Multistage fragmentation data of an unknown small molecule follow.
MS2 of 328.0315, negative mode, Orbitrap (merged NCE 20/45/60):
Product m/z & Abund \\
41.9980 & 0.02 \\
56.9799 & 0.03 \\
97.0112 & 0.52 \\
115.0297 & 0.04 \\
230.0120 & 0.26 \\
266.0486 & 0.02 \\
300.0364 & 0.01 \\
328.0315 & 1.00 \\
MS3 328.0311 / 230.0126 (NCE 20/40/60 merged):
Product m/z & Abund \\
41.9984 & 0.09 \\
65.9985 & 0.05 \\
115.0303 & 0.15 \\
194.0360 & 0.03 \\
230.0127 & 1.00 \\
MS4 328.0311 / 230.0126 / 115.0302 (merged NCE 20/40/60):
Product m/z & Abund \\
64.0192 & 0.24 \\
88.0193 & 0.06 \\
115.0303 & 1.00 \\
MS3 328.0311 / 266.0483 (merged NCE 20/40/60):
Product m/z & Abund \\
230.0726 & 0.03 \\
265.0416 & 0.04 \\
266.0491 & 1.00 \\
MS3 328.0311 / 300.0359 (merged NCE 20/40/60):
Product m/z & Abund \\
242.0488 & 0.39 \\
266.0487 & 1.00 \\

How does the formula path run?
C16H11ClN3OS-, minus C5H6S gives C11H5ClN3O-
C16H11ClN3OS-, minus CH2OS gives C15H9ClN3-
C16H11ClN3OS-, minus CO gives C15H11ClN3S-
{"adduct": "[M-H]-", "formula": "C16H12ClN3OS", "smiles": "C(=O)(Nc1cnc(-c2cccc(Cl)c2)nc1)c1ccc(C)s1", "name": "N-[2-(3-chlorophenyl)pyrimidin-5-yl]-5-methylthiophene-2-carboxamide"}
